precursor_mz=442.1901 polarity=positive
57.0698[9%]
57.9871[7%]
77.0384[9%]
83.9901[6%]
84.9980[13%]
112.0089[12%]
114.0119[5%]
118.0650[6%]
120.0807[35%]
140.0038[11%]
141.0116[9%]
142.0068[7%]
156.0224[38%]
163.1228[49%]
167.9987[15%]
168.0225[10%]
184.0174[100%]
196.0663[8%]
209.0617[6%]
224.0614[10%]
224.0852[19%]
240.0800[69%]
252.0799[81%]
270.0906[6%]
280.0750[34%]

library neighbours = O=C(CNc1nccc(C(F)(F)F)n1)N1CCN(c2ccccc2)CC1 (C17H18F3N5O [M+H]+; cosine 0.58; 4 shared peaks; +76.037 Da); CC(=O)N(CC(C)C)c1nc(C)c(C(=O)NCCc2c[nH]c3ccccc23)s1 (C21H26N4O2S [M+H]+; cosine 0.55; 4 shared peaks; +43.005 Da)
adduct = [M+H]+
candidate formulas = C22H27N5O3S (-1.4 ppm), C15H30ClFN7O3P (+1.8 ppm), C16H32ClF4N3O2S (-2.6 ppm), C18H29ClN7O2P (+4.4 ppm); 76 CHNOPSFCl formulas within 5 ppm
formula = C22H27N5O3S
smiles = CC(C)CN1C(=O)CSc2cnn(CC(=O)N3CCN(c4ccccc4)CC3)c(=O)c21
instrument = Orbitrap ID-X, MSn scans merged into one pseudo-MS2
collision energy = stepped or merged NCE 20/30/40/60
